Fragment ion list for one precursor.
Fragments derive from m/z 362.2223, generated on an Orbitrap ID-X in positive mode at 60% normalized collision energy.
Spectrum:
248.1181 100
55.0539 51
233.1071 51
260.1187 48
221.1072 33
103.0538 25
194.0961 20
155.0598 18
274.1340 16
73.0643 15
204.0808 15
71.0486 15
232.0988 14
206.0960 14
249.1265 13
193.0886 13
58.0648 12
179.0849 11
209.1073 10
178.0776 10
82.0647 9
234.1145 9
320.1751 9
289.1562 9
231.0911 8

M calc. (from [M+H]+): 362.2223 - 1.0073 = 361.2150 Da
Mass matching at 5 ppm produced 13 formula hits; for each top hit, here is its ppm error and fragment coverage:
C13H25F2N9O 0.0 ppm, 73%
C15H28F5N3O -0.6 ppm, 56%
C15H31N5O3S +0.7 ppm, 72%
C23H27N3O -1.1 ppm, 100%
C10H26F3N9O2 -3.1 ppm, 68%
In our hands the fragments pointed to C23H27N3O: -1.1 ppm, RDBE 12.
Product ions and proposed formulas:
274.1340 C18H16N3+, loss of C5H12O
260.1187 C17H14N3+, loss of C6H14O
248.1181 C16H14N3+, loss of C7H14O
233.1071 C16H13N2+, loss of C7H15NO
221.1072 C15H13N2+, loss of C8H15NO
155.0598 C10H7N2+, loss of C13H21NO
55.0539 C4H7+, loss of C19H21N3O
Pieces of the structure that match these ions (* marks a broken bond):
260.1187 *CN(*)c1cnc(-c2ccccc2)c(-c2ccccc2)n1
248.1181 *N(*)c1cnc(-c2ccccc2)c(-c2ccccc2)n1
233.1071 *c1cnc(-c2ccccc2)c(-c2ccccc2)n1
55.0539 *CCCC*
The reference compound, CC(C)N(CCCCO)c1cnc(-c2ccccc2)c(-c2ccccc2)n1, has the formula C23H27N3O.
